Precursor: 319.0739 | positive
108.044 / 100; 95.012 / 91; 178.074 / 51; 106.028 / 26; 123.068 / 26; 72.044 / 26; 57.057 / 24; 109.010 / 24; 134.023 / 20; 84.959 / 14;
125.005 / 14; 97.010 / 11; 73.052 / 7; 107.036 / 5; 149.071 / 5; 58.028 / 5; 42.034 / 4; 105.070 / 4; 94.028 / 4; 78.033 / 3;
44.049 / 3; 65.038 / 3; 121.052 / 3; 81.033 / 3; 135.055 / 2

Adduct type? [M+H]+
Computed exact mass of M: 318.0674
Elemental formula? C15H14N2O4S
Peak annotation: 178.074 C9H10N2O2+; 149.071 C8H9N2O+; 134.023 C7H4NO2+; 125.005 C6H5OS+; 108.044 C6H6NO+; 107.036 C6H5NO+; 106.028 C6H4NO+; 97.010 C5H5S+
Inferred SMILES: CN(C)c1oc(-c2ccco2)nc1S(=O)(=O)c1ccccc1
Which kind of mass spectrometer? Orbitrap ID-X
Which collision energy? NCE 60%
